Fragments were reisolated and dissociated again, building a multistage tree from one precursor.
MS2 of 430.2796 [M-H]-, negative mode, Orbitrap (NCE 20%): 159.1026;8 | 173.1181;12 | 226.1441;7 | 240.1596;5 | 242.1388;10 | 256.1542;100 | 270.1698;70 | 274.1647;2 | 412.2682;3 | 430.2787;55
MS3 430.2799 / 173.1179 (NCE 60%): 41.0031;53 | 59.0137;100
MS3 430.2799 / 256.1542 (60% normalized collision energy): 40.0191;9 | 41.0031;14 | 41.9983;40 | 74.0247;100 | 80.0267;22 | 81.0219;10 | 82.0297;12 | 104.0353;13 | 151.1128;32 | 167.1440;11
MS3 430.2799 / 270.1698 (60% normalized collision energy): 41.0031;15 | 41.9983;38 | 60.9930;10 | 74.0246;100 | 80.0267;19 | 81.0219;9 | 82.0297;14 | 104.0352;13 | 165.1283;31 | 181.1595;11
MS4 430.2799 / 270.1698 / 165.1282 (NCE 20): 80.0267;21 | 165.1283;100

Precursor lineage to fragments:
C22H40NO7-, minus C13H23NO4 gives C9H17O3-
C22H40NO7-, minus C9H18O3 gives C13H22NO4-
C22H40NO7-, minus C8H16O3 gives C14H24NO4-, minus C3H7NO3 gives C11H17O-
1. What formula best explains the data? C22H41NO7
2. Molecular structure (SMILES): CCC(C)CCC(O)CC(=O)OC(CCCCC(C)C)CC(=O)NC(CO)C(=O)O
